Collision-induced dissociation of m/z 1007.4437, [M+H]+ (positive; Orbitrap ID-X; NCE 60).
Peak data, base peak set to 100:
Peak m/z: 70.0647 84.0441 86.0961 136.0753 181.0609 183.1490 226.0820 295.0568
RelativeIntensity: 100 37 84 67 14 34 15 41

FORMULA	C43H66N12O12S2
NP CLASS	Amino acids and Peptides > Oligopeptides
NAME	oxystin
SMILES	CCC(C)C1NC(=O)C(Cc2ccc(O)cc2)NC(=O)C(N)CSSCC(C(=O)N2CCCC2C(=O)NC(CC(C)C)C(=O)NCC(N)=O)NC(=O)C(CC(N)=O)NC(=O)C(CCC(N)=O)NC1=O
